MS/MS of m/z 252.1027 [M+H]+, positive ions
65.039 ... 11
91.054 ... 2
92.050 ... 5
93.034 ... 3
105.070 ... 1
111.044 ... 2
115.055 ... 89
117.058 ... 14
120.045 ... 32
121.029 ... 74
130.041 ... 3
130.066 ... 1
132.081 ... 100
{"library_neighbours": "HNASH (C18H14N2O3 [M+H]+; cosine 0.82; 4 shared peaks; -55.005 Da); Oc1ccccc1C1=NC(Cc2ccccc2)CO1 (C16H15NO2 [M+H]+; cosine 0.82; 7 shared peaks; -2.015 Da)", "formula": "C16H13NO2", "groups": "phenol, benzene ring", "smiles": "Oc1ccccc1C1=NC2c3ccccc3CC2O1", "instrument": "Orbitrap ID-X", "collision_energy": "NCE 60"}
